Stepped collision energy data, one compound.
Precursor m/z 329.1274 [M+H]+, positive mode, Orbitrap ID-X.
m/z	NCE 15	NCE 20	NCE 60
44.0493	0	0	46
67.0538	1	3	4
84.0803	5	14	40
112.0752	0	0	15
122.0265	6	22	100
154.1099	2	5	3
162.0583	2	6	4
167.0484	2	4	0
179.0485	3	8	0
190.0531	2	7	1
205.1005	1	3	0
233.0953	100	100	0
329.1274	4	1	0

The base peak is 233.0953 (C9H17N2O3S+) when the collision energy is low and 122.0265 (C3H8NO2S+) when it is high.
Fragments: 233.0953 C9H17N2O3S+, 122.0265 C3H8NO2S+, 112.0752 C6H10NO+, 84.0803 C5H10N+, 44.0493 C2H6N+
Formula: C13H20N4O4S
Smiles: CN(CC(=O)N1CCCC(Oc2cccnn2)C1)S(C)(=O)=O
